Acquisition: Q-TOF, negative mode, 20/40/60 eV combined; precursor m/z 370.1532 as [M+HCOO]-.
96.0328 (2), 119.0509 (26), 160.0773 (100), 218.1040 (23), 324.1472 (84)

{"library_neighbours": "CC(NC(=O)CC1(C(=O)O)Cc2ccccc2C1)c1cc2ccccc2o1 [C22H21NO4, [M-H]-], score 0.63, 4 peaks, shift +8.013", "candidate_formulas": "C16H24ClN3O2 (-2.2 ppm), C17H19N5O2 (+3.5 ppm), C12H19F4N5O (+7.5 ppm); 29 CHNOPSFCl formulas within 10 ppm", "formula": "C17H19N5O2", "precursor_ion": "C18H20N5O4-", "smiles": "CC(NC(=O)NCc1nnc2n1CCC2)c1cc2ccccc2o1"}
